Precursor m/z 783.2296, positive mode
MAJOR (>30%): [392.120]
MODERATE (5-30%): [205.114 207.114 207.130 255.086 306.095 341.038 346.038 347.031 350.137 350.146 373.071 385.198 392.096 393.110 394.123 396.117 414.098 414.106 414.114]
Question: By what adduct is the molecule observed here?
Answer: [2M+H]+
Question: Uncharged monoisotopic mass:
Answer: 391.1114
Question: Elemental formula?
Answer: C17H18FN5O3S
Question: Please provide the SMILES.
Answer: Cc1cc(N2CCCC(NS(=O)(=O)c3cccc(F)c3C#N)C2=O)n(C)n1
Question: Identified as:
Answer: 2-cyano-N-[1-(1,3-dimethyl-1H-pyrazol-5-yl)-2-oxopiperidin-3-yl]-3-fluorobenzene-1-sulfonamide
Question: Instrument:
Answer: Bruker timsTOF Pro 2
Question: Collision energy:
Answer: stepped 20/40/60 eV
